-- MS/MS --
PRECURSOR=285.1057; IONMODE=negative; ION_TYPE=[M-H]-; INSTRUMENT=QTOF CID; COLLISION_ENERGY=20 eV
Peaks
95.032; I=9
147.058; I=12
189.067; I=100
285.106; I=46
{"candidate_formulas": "C16H15FN2O2 (+4.3 ppm), C9H12F2N8O (+9.7 ppm), C21H15F (-9.8 ppm); 33 CHNOPSFCl formulas within 10 ppm", "formula": "C16H15FN2O2", "fragments": "189.067 C10H9N2O2-; 95.032 C6H4F-", "smiles": "CC(=O)Nc1cccc(NC(=O)c2ccccc2F)c1C"}
